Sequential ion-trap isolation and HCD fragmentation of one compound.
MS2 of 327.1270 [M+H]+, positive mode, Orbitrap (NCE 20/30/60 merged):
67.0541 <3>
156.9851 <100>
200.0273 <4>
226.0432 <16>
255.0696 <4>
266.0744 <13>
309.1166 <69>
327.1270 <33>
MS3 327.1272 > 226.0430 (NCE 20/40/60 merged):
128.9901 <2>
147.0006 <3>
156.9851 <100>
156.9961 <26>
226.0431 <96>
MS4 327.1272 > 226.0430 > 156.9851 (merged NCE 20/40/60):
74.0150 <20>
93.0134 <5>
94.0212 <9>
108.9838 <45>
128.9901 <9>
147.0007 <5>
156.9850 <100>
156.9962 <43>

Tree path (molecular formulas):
C16H21ClFN2O2+ -(C5H11NO)-> C11H10ClFNO+ -(C4H7N)-> C7H3ClFO+
Formula: C16H20ClFN2O2
Smiles: O=C(c1c(F)cccc1Cl)N1CCN(CC(O)C2CC2)CC1
